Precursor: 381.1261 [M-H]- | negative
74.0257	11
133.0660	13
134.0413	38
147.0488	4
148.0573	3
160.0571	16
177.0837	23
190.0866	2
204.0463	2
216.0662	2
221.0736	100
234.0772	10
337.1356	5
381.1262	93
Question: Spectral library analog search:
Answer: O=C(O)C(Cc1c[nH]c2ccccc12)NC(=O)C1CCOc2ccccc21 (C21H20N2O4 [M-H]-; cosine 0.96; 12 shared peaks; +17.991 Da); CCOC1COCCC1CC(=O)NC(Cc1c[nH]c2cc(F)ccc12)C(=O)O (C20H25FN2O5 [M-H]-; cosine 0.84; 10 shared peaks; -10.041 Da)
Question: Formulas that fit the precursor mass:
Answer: C13H21ClF2N6O3 (+0.5 ppm), C21H19FN2O4 (+1.3 ppm), C11H26ClF2N4O4P (-3.8 ppm), C10H21F3N4O8 (+5.8 ppm), C8H19ClF4N10O (-8.9 ppm); 134 CHNOPSFCl formulas within 10 ppm
Question: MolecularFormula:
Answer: C21H19FN2O4
Question: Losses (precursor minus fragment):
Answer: CO2 (carbon dioxide) to 337.1356
Question: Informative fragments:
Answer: 74.0257 = glycinate
Question: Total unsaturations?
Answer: 13
Question: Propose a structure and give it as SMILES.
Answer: c12ccc(F)cc1[nH]cc2CC(NC(=O)C1CCOc2ccccc21)C(=O)O
Question: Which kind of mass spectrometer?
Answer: Bruker timsTOF Pro 2
Question: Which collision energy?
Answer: 20/40/60 eV combined
Question: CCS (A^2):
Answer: 186.5
